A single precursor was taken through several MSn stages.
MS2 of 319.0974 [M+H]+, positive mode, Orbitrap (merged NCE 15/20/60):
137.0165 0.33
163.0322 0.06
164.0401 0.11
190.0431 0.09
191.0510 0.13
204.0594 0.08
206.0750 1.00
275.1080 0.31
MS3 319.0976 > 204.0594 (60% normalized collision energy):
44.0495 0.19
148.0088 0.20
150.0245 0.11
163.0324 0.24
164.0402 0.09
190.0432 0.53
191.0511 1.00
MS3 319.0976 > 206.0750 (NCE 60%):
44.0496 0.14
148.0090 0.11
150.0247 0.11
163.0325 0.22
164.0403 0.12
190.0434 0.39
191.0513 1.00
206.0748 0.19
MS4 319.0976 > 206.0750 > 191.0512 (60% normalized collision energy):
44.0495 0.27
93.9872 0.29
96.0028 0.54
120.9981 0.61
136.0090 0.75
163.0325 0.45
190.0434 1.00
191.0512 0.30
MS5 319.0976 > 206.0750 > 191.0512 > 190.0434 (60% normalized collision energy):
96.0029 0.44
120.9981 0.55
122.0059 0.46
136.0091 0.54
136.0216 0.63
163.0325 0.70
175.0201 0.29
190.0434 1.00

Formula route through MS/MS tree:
C13H15N6O2S+ -(C3H5N3O2)-> C10H10N3S+
C13H15N6O2S+ -(C3H3N3O2)-> C10H12N3S+ -(CH3)-> C9H9N3S+ -(H)-> C9H8N3S+
1. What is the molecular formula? C13H14N6O2S
2. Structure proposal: CCc1cc2c(NCCn3cc(C(=O)O)nn3)ncnc2s1
